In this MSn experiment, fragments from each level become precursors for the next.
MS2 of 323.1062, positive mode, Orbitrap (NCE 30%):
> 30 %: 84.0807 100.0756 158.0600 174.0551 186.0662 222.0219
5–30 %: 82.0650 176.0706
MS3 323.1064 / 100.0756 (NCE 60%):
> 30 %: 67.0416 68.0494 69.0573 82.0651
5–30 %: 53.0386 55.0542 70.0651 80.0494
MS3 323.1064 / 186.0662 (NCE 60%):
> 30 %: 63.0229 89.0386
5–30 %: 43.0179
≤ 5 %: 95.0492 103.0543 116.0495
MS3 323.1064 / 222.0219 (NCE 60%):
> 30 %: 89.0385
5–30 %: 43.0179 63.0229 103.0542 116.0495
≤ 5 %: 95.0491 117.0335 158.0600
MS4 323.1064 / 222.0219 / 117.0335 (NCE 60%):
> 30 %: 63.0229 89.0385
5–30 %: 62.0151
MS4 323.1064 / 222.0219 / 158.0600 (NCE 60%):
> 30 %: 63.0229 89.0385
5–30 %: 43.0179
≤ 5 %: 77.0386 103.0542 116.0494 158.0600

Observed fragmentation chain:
C15H19N2O4S+, minus C10H9NO3S gives C5H10NO+
C15H19N2O4S+, minus C5H11NO gives C10H8NO3S+, minus O2S gives C10H8NO+
Ion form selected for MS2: [M+H]+. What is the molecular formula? C15H18N2O4S. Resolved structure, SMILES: c1cc(S(=O)(=O)N2CCC(CO)C2)ccc1-c1coc(C)n1.
